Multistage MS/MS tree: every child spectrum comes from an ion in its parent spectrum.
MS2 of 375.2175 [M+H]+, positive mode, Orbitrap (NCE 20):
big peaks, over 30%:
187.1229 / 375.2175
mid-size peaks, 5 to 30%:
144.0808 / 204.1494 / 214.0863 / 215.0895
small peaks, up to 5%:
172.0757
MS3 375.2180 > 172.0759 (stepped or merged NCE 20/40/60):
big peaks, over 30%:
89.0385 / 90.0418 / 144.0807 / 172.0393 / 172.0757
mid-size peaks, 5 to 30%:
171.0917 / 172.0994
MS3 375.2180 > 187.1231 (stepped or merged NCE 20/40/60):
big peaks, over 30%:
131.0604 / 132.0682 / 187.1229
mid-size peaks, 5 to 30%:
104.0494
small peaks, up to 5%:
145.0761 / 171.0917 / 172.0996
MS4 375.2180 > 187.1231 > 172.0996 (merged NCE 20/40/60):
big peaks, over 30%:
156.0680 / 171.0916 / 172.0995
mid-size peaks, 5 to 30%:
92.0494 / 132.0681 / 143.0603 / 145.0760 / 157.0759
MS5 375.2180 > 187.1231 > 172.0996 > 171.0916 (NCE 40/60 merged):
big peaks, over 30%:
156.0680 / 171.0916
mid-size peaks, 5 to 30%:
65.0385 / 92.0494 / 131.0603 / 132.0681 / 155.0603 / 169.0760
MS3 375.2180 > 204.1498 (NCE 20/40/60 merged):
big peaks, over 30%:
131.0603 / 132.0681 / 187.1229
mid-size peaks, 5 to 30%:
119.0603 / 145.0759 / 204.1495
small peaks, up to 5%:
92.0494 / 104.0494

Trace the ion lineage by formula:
C23H27N4O+ -(C12H17N3)-> C11H10NO+
C23H27N4O+ -(C11H12N2O)-> C12H15N2+ -(CH3)-> C11H12N2+ -(H)-> C11H11N2+
C23H27N4O+ -(C11H9NO)-> C12H18N3+
FORMULA: C23H26N4O
CLASS: Organoheterocyclic compounds > Indoles and derivatives
SMILES: CC(C)CC(NC(=O)Cc1cn(C)c2ccccc12)c1nc2ccccc2[nH]1
